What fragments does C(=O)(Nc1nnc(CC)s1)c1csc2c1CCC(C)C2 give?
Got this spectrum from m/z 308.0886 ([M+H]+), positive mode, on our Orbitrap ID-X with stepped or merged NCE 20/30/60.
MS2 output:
97.0105   3.3 (C5H5S+) / 117.0698   8.0 / 123.0262   2.9 (C7H7S+) / 149.0421   3.2 (C9H9S+) / 151.0577   10.7 (C9H11S+) / 156.0224   4.0 (C5H6N3OS+) / 179.0524   100.0 (C10H11OS+) / 308.0891   39.8 (C14H18N3OS2+)
